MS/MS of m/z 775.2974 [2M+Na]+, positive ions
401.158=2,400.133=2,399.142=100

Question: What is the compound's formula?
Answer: C21H20N4O3
Question: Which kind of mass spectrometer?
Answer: Bruker timsTOF Pro 2
Question: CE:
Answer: 20/40/60 eV combined
Question: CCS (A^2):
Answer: 262.8
